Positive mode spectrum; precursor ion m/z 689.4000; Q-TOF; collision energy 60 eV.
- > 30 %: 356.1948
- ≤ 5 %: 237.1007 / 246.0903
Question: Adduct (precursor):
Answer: [2M+Na]+
Question: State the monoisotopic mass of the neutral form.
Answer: 333.2052
Question: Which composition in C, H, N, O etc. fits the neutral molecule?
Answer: C18H27N3O3
Question: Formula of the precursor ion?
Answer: C36H54N6NaO6+
Question: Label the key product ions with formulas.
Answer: 356.1948 C18H27N3NaO3+
Question: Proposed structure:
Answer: CCC1CCCCC1OCC(=O)Nc1ccc(C(=O)N(C)C)cn1
